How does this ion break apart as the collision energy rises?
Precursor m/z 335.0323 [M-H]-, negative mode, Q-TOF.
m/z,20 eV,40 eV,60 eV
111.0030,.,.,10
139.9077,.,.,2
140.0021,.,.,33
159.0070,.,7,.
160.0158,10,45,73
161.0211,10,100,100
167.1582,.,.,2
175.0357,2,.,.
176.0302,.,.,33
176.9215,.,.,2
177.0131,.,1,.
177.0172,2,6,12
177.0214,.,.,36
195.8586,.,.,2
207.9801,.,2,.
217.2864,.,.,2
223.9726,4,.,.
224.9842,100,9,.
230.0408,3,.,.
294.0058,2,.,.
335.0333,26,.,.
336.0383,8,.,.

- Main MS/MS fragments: 224.9842 C7H4F3O3S-
- Formula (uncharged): C12H11F3N2O4S
- Molecular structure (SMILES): Cc1noc(C)c1NS(=O)(=O)c1cc(O)cc(C(F)(F)F)c1
